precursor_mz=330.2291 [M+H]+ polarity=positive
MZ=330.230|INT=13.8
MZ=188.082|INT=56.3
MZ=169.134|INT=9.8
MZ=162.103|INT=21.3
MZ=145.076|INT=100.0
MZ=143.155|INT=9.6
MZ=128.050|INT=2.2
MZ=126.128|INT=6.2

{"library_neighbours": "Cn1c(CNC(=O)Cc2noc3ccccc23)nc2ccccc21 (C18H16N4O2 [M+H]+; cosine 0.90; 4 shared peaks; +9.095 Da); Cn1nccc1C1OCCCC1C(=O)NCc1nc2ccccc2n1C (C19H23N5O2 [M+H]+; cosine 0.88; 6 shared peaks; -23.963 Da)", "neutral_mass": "329.2216", "formula": "C18H27N5O", "fragments": "188.082 C10H10N3O+, 162.103 C9H12N3+, 145.076 C9H9N2+", "smiles": "CN1CCC(CCNC(=O)NCc2nc3ccccc3n2C)CC1", "instrument": "Bruker timsTOF Pro 2", "collision_energy": "stepped 20/40/60 eV", "ccs": "173.7"}
